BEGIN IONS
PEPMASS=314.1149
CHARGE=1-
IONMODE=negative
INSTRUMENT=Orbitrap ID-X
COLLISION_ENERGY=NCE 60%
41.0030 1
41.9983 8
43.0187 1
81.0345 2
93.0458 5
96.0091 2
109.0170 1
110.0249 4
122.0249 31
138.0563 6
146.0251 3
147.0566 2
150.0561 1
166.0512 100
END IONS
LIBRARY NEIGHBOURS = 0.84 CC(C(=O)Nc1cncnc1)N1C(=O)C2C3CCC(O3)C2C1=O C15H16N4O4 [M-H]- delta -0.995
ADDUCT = [M-H]-
NEUTRAL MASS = 315.1219
FORMULA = C16H17N3O4
PRECURSOR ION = C16H16N3O4-
SMILES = CC(C(=O)Nc1ccncc1)N1C(=O)C2C3CCC(O3)C2C1=O
